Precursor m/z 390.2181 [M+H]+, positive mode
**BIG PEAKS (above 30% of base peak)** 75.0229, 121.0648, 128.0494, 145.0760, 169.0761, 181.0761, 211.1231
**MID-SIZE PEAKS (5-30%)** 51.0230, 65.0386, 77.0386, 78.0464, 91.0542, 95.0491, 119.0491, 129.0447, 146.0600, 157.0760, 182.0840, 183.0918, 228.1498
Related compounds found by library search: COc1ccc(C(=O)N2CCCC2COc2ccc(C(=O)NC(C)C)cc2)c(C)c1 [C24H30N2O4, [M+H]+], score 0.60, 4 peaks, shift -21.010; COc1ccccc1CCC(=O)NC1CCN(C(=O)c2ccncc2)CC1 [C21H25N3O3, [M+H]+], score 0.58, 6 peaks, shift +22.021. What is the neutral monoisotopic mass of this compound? 389.2103. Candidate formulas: C24H27N3O2 (+1.3 ppm), C13H30ClF2N7O2 (-2.4 ppm), C14H33F2N5OS2 (+3.5 ppm), C15H33ClFN3O5 (+4.0 ppm); 30 CHNOPSFCl formulas within 5 ppm. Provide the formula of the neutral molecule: C24H27N3O2. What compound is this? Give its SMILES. COc1ccc(CCC(=O)N(c2nccc3ccccc23)C2CCCNC2)cc1. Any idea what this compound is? R-IMPP. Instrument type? Orbitrap ID-X, MSn scans merged into one pseudo-MS2. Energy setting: merged NCE 20/40/45/60.
